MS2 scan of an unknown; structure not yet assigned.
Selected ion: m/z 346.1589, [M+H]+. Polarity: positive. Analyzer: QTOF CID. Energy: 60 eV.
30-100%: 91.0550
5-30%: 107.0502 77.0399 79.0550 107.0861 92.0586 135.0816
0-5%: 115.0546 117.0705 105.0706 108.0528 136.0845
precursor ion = C18H24N3O2S+
fragments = 135.0816 C9H11O+; 117.0705 C9H9+; 115.0546 C9H7+; 107.0861 C8H11+; 107.0502 C7H7O+; 91.0550 C7H7+; 79.0550 C6H7+; 77.0399 C6H5+
formula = C18H23N3O2S
rdbe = 9
groups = amide, tertiary amine, benzene ring, piperazine, thiazole
smiles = CCOc1ccccc1CN1CCN(C(=O)c2cscn2)C(C)C1
